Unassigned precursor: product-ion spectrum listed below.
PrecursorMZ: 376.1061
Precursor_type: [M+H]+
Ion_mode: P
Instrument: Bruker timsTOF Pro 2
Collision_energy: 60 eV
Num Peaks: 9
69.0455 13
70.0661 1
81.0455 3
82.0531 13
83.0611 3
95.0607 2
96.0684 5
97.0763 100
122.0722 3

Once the [M+H]+ adduct is accounted for, M = 376.1061 - 1.0073 = 375.0988 Da.
The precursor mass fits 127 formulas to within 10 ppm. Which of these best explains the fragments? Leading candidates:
C22H12F3N3 +1.3 ppm, 100%
C20H9N9 +2.0 ppm, 100%
C14H16F3N5O2S +3.0 ppm, 100%
Peak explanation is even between C14H16F3N5O2S and C20H9N9. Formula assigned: C14H16F3N5O2S (+3.0 ppm, RDBE 8).
Major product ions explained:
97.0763 C5H9N2+, loss of C9H8F3N3O2S
83.0611 C4H7N2+, loss of C10H10F3N3O2S
82.0531 C4H6N2+, loss of C10H11F3N3O2S
69.0455 C3H5N2+, loss of C11H12F3N3O2S
Which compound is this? 2-(1H-imidazol-2-yl)-1-methyl-4-{[6-(trifluoromethyl)pyridin-3-yl]sulfonyl}piperazine, C14H16F3N5O2S, SMILES n1cc(S(=O)(=O)N2CCN(C)C(c3ncc[nH]3)C2)ccc1C(F)(F)F.
